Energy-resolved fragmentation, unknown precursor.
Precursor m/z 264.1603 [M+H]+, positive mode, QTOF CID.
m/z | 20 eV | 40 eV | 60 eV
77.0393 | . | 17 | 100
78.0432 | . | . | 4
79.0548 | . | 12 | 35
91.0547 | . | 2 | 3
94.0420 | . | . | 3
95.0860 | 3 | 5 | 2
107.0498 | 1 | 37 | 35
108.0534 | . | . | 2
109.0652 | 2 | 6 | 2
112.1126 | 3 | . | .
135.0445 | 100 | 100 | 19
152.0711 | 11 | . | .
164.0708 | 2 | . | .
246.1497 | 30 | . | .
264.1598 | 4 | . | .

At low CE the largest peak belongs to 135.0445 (C8H7O2+); by high CE, 77.0393 (C6H5+) is largest.
Fragment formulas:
246.1497 C15H20NO2+; 152.0711 C8H10NO2+; 135.0445 C8H7O2+; 107.0498 C7H7O+; 79.0548 C6H7+; 77.0393 C6H5+
Which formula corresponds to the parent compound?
C15H21NO3
Substance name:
N-(2-cyclopentyl-2-hydroxyethyl)-3-hydroxy-4-methylbenzamide
Compound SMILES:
Oc1cc(C(=O)NCC(O)C2CCCC2)ccc1C
